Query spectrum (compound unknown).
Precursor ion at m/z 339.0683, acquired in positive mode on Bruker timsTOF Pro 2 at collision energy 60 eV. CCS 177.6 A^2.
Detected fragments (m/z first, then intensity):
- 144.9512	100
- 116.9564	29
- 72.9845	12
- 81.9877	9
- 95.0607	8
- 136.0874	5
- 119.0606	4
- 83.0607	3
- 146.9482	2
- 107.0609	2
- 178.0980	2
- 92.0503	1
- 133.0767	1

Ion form [M+H]+; neutral M computed as 339.0683 - 1.0073 = 338.0610.
Taking C14H15ClN4O2S from the 117 candidates at 10 ppm (+1.8 ppm error, RDBE 9).
So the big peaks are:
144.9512 C5H2ClOS+, loss of C9H14N4O
136.0874 C7H10N3+, loss of C7H6ClNO2S
116.9564 C4H2ClS+, loss of C10H14N4O2
95.0607 C5H7N2+, loss of C9H9ClN2O2S
81.9877 C4H2S+, loss of C10H14ClN4O2
For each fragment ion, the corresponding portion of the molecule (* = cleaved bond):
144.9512 *C(=O)c1ccsc1Cl
116.9564 *c1ccsc1Cl
95.0607 *C(*)c1ccnn1C
81.9877 *c1ccsc1*
ID: Cn1nccc1C1NC(=O)CCC1NC(=O)c1ccsc1Cl  FORMULA: C14H15ClN4O2S
